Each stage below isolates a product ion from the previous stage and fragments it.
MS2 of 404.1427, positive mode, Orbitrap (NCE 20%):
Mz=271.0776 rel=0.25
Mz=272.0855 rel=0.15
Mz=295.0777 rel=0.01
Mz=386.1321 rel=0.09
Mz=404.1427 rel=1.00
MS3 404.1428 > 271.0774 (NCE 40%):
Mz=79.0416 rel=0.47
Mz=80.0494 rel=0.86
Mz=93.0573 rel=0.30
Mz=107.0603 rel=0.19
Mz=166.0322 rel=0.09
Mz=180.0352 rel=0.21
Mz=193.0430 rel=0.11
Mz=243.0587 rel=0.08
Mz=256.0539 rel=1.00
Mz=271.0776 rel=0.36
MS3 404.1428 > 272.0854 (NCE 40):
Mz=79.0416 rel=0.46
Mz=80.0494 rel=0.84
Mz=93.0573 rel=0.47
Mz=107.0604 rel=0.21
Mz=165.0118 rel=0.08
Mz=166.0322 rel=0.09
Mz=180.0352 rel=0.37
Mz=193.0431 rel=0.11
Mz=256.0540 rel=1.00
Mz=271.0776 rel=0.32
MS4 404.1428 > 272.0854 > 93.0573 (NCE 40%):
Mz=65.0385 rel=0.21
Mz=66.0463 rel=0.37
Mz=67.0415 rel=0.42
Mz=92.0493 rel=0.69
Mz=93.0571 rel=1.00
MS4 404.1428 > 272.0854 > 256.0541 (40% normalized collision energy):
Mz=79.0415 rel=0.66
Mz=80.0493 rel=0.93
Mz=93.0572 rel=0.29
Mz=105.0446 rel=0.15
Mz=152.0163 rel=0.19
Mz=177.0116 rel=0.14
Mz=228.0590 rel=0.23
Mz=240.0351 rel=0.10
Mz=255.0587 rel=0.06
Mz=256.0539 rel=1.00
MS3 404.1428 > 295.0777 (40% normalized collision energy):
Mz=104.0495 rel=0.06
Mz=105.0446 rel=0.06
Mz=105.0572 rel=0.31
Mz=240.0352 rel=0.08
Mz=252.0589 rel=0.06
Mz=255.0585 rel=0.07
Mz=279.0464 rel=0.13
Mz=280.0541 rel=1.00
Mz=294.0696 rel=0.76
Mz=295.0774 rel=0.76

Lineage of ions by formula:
C23H22N3O2S+ -(C9H9O)-> C14H13N3OS+
C23H22N3O2S+ -(C9H8O)-> C14H14N3OS+ -(C8H7N2OS)-> C6H7N+
C23H22N3O2S+ -(C9H8O)-> C14H14N3OS+ -(CH4)-> C13H10N3OS+
Q: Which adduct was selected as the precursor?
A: [M+H]+
Q: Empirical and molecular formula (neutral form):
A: C23H21N3O2S
Q: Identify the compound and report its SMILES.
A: COc1ccc2nc(N(Cc3ccncc3)C(=O)CCc3ccccc3)sc2c1
